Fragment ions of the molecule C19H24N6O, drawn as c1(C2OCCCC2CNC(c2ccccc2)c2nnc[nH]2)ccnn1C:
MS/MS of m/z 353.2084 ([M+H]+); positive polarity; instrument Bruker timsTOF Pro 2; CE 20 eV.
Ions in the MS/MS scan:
```text
118.0657; 7
158.0720; 100
165.1028; 25
167.1185; 46
196.1453; 81
284.1762; 60
324.1820; 9
353.2090; 17
```
